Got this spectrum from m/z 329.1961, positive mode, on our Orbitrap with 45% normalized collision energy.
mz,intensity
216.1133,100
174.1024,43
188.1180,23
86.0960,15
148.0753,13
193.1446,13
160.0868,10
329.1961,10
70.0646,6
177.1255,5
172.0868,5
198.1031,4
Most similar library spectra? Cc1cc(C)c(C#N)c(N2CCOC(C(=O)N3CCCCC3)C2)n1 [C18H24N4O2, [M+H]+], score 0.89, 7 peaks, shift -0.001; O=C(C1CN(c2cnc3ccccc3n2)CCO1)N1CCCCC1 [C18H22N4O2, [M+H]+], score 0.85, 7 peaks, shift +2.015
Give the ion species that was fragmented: [M+H]+
Molecular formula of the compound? C18H24N4O2
Assign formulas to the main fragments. 216.1133 C12H14N3O+, 193.1446 C10H17N4+, 160.0868 C9H10N3+, 70.0646 C4H8N+
What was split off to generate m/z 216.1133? C6H11NO
Identify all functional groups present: urea; benzene ring; pyrazole
Compound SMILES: O=C(NCCCc1ccccc1)Nc1cnn(C2CCOCC2)c1
